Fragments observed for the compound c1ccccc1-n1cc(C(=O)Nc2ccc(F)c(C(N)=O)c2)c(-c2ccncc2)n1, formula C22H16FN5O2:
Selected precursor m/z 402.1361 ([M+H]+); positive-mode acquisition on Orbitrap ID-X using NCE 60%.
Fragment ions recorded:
+++ [30-100%]: 248.0825. ++ [5-30%]: 138.0349 [C7H5FNO+] / 164.0143 [C8H3FNO2+]. + [0-5%]: 139.0189 / 220.0874 [C14H10N3+] / 253.0779.
